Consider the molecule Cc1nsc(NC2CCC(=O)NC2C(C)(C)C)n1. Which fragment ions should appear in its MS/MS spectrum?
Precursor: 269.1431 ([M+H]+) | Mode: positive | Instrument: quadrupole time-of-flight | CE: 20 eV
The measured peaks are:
peak 84.0449 / 15 (C4H6NO+)
peak 116.0281 / 29 (C3H6N3S+)
peak 154.1232 / 21 (C9H16NO+)
peak 182.0387 / 100 (C7H8N3OS+)
peak 228.1171 / 19
peak 252.1170 / 16 (C12H18N3OS+)
peak 269.1434 / 88 (C12H21N4OS+)
